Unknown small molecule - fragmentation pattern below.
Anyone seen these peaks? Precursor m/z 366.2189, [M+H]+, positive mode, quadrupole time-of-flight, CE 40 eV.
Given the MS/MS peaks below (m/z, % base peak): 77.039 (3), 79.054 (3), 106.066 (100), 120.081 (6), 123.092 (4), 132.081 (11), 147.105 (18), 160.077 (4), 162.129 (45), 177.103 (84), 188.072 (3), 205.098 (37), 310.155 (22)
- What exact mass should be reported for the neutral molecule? 365.2103
- Any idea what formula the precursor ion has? C22H28N3O2+
- Which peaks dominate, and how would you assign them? 177.103 C10H13N2O+; 162.129 C11H16N+; 106.066 C7H8N+
- What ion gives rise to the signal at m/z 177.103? C10H13N2O+
- Neutral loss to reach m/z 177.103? C12H15NO
- Molecular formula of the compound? C22H27N3O2
- Unsaturation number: 11
- Please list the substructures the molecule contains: amide; lactam; benzene ring; pyridine
- Structural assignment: CCC(C)c1ccccc1N1CC(C(=O)NCc2ccc(C)nc2)CC1=O
- Identify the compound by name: 1-[2-(butan-2-yl)phenyl]-N-[(6-methylpyridin-3-yl)methyl]-5-oxopyrrolidine-3-carboxamide
